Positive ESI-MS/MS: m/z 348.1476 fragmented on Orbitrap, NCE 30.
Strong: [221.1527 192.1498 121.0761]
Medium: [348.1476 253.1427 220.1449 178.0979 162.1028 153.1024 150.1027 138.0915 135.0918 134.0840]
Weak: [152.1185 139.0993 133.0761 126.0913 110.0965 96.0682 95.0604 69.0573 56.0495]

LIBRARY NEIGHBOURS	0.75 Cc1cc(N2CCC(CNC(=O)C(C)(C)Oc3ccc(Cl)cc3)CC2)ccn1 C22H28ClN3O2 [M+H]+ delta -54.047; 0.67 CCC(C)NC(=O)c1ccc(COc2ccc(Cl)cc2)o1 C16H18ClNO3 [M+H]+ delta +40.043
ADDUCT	[M+H]+
NEUTRAL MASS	347.1401
CANDIDATE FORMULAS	C9H24ClFN7O2P (+0.5 ppm), C18H22ClN3O2 (+0.8 ppm), C15H23ClFN3O3 (-2.5 ppm), C17H27Cl2NO2 (-4.5 ppm); 29 CHNOPSFCl formulas within 5 ppm
FORMULA	C18H22ClN3O2
FRAGMENTS	220.1449 C12H18N3O+, 192.1498 C11H18N3+, 162.1028 C9H12N3+, 150.1027 C8H12N3+, 138.0915 C8H12NO+, 135.0918 C8H11N2+, 134.0840 C8H10N2+, 121.0761 C7H9N2+
SMILES	Cc1cnn(CC2CN(C(=O)C(C)(C)Oc3ccc(Cl)cc3)C2)c1
